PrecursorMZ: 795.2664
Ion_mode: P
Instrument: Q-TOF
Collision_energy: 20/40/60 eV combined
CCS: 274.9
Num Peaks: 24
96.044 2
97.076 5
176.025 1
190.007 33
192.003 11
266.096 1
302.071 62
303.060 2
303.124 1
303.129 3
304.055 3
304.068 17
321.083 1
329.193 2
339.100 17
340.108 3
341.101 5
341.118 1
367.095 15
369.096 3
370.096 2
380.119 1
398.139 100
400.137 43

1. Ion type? [2M+H]+
2. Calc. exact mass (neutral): 397.1306
3. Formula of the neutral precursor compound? C20H20ClN5O2
4. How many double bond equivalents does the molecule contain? 13
5. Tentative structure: Cc1c(C2C(NC(=O)c3c(Cl)ccc4ccncc34)CC(=O)N2C)cnn1C
